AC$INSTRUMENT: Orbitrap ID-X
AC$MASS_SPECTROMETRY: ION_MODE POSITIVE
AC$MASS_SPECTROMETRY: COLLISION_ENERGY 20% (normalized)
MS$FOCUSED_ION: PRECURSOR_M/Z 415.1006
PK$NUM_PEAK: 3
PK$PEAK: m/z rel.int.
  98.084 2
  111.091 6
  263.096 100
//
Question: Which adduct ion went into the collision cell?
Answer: [M+H]+
Question: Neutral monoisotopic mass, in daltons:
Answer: 414.0933
Question: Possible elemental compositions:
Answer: C18H18N6O2S2 (+0.1 ppm), C15H22ClF3N4S2 (+1.6 ppm), C17H14N6O7 (+2.2 ppm), C20H25Cl2O3P (+3.6 ppm); 132 CHNOPSFCl formulas within 5 ppm
Question: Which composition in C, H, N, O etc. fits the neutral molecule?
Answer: C18H18N6O2S2
Question: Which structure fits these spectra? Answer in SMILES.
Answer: c1cc(-c2noc(CN3CCN(Cc4nc(-c5ccsc5)no4)CC3)n2)cs1
